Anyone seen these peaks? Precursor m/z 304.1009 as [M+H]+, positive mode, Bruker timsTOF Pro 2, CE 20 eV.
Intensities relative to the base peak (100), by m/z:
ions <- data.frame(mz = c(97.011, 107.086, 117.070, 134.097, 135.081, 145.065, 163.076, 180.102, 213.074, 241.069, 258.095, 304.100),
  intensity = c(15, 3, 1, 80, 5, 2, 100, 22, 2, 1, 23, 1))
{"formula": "C16H17NO3S", "groups": "carboxylic acid; amide; benzene ring; thiophene", "smiles": "Cc1cc(C)cc(C(NC(=O)Cc2ccsc2)C(=O)O)c1"}
